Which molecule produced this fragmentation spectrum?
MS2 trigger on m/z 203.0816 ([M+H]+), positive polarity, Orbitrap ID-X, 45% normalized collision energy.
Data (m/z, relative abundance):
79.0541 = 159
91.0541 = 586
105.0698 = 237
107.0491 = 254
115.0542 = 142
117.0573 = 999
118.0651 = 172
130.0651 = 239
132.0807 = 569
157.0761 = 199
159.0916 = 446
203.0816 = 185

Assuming [M+H]+, subtracting the adduct gives 203.0816 - 1.0073 = 202.0743 Da for the neutral.
Against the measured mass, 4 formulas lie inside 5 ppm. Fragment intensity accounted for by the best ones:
C11H10N2O2 +0.5 ppm, 100%
C8H14ClF3 +3.5 ppm, 0%
C6H13F3N2S -4.1 ppm, 0%
C6H11ClN6 +4.7 ppm, 4%
The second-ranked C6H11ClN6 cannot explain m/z 91.0541, whereas C11H10N2O2 assigns it as C7H7+.
best_formula=C11H10N2O2 ppm_error=+0.5 rdbe=8
With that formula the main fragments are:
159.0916 C10H11N2+, loss of carbon dioxide (CO2)
157.0761 C10H9N2+, loss of formic acid (or H2O + CO) (CH2O2)
107.0491 C7H7O+, loss of C4H4N2O
91.0541 C7H7+, loss of C4H4N2O2
79.0541 C6H7+, loss of C5H4N2O2
Fragment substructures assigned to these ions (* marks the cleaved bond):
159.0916 *c1ccc(-n2cccn2)c(C)c1
157.0761 *c1ccc(-n2cccn2)c(C)c1
91.0541 *c1ccc(*)c(C)c1
Record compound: 3-methyl-4-(1H-pyrazol-1-yl)benzoic acid [C11H10N2O2] Cc1cc(C(=O)O)ccc1-n1cccn1
